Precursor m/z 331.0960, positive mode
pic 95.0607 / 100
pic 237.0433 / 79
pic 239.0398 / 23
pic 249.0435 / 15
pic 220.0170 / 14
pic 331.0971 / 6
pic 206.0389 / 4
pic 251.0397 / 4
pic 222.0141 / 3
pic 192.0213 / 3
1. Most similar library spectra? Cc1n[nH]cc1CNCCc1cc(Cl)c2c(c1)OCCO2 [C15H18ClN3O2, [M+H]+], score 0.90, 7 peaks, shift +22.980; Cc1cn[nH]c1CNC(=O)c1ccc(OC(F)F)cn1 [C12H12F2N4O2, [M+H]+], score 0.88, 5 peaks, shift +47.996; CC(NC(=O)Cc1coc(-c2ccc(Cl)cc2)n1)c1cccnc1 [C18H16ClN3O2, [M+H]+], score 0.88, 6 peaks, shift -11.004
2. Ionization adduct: [M+H]+
3. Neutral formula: C16H15ClN4O2
4. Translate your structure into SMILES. Cc1n[nH]cc1CNC(=O)Cc1coc(-c2ccc(Cl)cc2)n1
5. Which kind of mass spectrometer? Bruker timsTOF Pro 2
6. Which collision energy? 20 eV
7. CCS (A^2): 184.4
